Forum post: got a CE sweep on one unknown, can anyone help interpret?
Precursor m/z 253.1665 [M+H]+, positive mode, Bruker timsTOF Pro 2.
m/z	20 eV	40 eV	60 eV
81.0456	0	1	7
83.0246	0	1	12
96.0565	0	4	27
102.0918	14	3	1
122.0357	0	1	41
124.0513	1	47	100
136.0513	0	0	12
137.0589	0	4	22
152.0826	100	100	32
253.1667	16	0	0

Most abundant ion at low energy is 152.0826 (C7H10N3O+); at high energy it is 124.0513 (C5H6N3O+).
Based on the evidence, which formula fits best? C12H20N4O2. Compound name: N-(3-ethyl-1-methyl-1H-pyrazol-5-yl)-3-(hydroxymethyl)pyrrolidine-1-carboxamide. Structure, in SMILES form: CCc1cc(NC(=O)N2CCC(CO)C2)n(C)n1.
